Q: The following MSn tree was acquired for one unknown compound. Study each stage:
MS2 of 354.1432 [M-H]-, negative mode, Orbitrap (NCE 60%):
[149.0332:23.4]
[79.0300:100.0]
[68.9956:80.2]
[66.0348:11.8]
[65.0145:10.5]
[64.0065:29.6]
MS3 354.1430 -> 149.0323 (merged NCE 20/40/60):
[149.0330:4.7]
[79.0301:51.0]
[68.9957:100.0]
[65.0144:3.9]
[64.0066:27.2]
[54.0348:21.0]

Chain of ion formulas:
C17H19F3N3O2- -(C12H15NO2)-> C5H4F3N2-
Q: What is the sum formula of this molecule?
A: C17H20F3N3O2
Q: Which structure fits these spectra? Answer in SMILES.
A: c1(C(=O)Nc2cc(C(C)(C)C)ccc2OC)cc(C(F)(F)F)nn1C
